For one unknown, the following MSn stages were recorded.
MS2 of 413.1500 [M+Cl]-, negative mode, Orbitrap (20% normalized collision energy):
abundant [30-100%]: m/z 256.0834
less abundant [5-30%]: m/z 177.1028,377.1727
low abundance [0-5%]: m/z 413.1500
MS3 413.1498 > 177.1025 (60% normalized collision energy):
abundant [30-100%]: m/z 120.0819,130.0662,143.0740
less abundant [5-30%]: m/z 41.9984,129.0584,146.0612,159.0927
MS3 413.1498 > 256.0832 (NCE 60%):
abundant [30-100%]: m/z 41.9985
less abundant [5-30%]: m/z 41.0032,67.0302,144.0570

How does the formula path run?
C20H22ClN6O2- -(C10H9ClN4O)-> C10H13N2O-
C20H22ClN6O2- -(C8H12ClN)-> C12H10N5O2-
formula: C20H22N6O2
smiles: Cc1cccc(C)c1NC(=O)CNC(=O)NCc1ccnc(-n2ccnc2)c1
